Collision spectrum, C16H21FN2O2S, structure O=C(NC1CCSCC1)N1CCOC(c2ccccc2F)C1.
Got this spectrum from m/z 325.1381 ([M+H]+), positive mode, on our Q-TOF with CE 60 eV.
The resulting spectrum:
70.029: 40.5 "C3H4NO+", 72.045: 14.1 "C3H6NO+"
91.054: 58.6 "C7H7+", 101.039: 46.9
103.055: 38.2, 109.045: 100.0 "C7H6F+"
115.055: 24.0 "C9H7+", 118.066: 33.2 "C8H8N+"
121.045: 40.8 "C8H6F+", 122.053: 14.1 "C8H7F+"
135.048: 15.9, 136.056: 25.3 "C8H7FN+"
137.064: 30.1, 138.071: 17.2 "C8H9FN+"
146.046: 37.3, 148.056: 20.7 "C9H7FN+"
